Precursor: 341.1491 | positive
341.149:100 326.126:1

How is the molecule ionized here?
[M+H]+
Empirical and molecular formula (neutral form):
C19H20N2O4
Annotated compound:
2-(6,7-dimethoxy-2-quinolinyl)-4,5-dimethoxyphenylamine
Please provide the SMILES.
COc1cc(N)c(-c2ccc3cc(OC)c(OC)cc3n2)cc1OC
MS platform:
Orbitrap ID-X
CE:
NCE 20%
